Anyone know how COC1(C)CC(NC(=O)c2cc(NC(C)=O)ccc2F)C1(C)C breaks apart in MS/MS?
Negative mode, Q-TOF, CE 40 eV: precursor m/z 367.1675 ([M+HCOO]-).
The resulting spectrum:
152.052   100.0 / 321.163   66.5 / 132.045   20.4 / 110.041   15.2 / 249.103   11.6 / 221.071   9.8 / 279.152   3.6 / 136.020   3.1
CCS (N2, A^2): 187.6
